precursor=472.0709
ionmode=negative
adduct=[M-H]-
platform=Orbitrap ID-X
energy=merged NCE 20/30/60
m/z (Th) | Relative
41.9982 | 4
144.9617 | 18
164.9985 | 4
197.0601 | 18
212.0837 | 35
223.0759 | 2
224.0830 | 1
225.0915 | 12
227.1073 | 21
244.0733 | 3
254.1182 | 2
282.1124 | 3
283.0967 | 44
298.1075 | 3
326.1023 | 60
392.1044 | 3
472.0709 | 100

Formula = C24H21Cl2NO5
Smiles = COc1cccc(OC)c1-c1ccc(CC(NC(=O)c2c(Cl)cccc2Cl)C(=O)O)cc1
